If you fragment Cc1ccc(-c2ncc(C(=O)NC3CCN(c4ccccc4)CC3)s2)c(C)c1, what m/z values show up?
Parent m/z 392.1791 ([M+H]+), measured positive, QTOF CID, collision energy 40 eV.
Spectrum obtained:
(104.050,3) [C7H6N+]
(106.066,8) [C7H8N+]
(118.066,3) [C8H8N+]
(132.082,10) [C9H10N+]
(145.089,2) [C10H11N+]
(158.097,4) [C11H12N+]
(160.113,60) [C11H14N+]
(188.054,100) [C11H10NS+]
(190.055,8) [C10H10N2S+]
(216.049,40) [C12H10NOS+]
(218.047,3)
